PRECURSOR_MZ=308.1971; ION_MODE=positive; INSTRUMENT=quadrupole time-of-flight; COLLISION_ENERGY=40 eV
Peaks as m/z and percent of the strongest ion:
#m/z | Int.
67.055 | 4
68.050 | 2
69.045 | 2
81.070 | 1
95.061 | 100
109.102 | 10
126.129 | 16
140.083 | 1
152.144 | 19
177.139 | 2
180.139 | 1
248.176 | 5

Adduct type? [M+H]+
Elemental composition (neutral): C16H25N3O3
Structural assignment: CCC1CCC(NC(=O)C(C)n2cccn2)(C(=O)OC)CC1
